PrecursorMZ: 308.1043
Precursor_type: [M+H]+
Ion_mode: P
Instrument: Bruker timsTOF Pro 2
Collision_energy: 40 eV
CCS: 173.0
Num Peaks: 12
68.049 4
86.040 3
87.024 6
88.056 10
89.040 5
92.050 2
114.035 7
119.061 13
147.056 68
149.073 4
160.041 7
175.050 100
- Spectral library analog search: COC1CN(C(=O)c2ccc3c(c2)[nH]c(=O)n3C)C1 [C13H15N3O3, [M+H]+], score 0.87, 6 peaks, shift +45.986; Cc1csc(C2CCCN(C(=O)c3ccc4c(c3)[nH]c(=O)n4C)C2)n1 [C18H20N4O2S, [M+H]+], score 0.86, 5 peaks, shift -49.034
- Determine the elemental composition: C14H14FN3O4
- Connectivity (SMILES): Cn1c(=O)[nH]c2ccc(C(=O)N3CCC(F)(C(=O)O)C3)cc21
